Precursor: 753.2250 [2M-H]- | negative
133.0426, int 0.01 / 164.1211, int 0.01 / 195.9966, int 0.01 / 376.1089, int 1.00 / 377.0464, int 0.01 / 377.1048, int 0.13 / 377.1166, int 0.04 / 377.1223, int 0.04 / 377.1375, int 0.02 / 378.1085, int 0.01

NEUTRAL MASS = 377.1158
FORMULA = C16H19N5O4S
SMILES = CCn1cc(C2OCCC2NS(=O)(=O)c2ccc3[nH]c(=O)[nH]c3c2)cn1
INSTRUMENT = Bruker timsTOF Pro 2
COLLISION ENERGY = 40 eV
CCS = 255.7
